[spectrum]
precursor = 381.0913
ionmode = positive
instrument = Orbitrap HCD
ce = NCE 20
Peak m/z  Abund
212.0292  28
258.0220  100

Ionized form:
[M+H]+
Which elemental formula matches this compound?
C20H16N2O4S
Any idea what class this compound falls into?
Anilides
What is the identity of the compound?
RN-18
Compound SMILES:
COc1ccccc1NC(=O)c1ccccc1Sc1ccc([N+](=O)[O-])cc1
